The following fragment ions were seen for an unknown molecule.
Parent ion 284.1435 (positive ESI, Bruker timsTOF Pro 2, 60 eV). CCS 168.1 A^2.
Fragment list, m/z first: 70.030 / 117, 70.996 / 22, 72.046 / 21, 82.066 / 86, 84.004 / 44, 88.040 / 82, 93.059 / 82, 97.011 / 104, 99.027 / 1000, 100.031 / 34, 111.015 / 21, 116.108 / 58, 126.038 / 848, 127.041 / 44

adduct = [M+H]+
precursor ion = C13H22N3O2S+
formula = C13H21N3O2S
smiles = CCc1cnc(CNC(=O)N2CCOCC2CC)s1
